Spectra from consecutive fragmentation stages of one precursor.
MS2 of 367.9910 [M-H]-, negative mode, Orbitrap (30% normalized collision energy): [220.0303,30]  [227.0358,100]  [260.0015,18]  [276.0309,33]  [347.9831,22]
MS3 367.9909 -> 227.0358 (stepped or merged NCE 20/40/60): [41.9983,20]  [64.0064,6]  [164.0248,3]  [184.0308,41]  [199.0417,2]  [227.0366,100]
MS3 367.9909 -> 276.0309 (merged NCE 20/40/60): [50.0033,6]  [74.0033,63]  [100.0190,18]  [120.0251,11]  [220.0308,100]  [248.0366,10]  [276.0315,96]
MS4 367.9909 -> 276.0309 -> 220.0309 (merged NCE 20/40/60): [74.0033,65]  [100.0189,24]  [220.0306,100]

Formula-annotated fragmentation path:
C14H6Cl2F2N5O- -(Cl2FH3)-> C14H3FN5O- -(CN2O)-> C13H3FN3-
formula: C14H7Cl2F2N5O
smiles: O=c1c(Cl)c(Cl)cnn1-c1cc(Nc2c(F)cccc2F)ncn1
